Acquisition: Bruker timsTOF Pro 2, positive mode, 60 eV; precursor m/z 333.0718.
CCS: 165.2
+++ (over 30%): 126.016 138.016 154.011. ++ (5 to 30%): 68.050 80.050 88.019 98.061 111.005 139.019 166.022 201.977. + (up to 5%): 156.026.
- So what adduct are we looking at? [M+H]+
- Uncharged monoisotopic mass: 332.0642
- Elemental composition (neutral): C13H14F2N2O4S
- Total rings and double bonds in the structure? 7
- Present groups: alcohol; methoxy; nitrile; sulfonamide; benzene ring; pyrrolidine; aryl fluoride
- Structure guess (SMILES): COC1CC(CO)N(S(=O)(=O)c2c(F)cc(C#N)cc2F)C1
